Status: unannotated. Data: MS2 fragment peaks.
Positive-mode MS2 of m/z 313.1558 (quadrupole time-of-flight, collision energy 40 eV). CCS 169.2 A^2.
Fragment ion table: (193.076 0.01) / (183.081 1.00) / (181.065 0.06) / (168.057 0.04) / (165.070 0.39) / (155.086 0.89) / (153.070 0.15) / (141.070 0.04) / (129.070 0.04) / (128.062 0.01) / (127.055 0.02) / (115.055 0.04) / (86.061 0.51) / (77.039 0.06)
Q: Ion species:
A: [M+H]+
Q: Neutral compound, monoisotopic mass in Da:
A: 312.1474
Q: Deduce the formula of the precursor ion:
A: C18H21N2O3+
Q: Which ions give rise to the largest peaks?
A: 183.081 C13H11O+, 155.086 C12H11+, 86.061 C4H8NO+
Q: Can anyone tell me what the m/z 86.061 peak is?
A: C4H8NO+
Q: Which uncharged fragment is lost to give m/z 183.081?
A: C5H10N2O2
Q: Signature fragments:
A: 77.039 = phenyl
Q: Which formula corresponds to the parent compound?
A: C18H20N2O3
Q: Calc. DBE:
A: 10
Q: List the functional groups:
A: amide; secondary amine; benzene ring; morpholine
Q: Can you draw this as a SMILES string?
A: O=C(NCc1ccccc1Oc1ccccc1)C1COCCN1
Q: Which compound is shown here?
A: N-[(2-phenoxyphenyl)methyl]morpholine-3-carboxamide
